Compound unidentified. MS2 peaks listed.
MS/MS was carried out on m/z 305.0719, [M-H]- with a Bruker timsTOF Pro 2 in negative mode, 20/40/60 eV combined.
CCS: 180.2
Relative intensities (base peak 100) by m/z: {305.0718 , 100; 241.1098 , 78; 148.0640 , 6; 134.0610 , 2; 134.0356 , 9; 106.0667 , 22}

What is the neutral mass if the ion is [M-H]-? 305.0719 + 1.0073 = 306.0792 Da.
Considering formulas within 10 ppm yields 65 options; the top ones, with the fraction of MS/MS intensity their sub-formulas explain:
C13H14N4O3S +1.7 ppm, 100%
C10H15FN4O4S -2.1 ppm, 100%
C11H19N2O4PS -3.7 ppm, 100%
Rather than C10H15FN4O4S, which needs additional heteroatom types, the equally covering C13H14N4O3S is selected (+1.7 ppm, RDBE 9).
With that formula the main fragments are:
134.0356 C6H4N3O-, loss of C7H9NO2S
106.0667 C7H8N-, loss of C6H5N3O3S
Substructure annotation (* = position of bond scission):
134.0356 *C(=O)NCc1ncccn1
ID: CNS(=O)(=O)c1ccc(C(=O)NCc2ncccn2)cc1  FORMULA: C13H14N4O3S
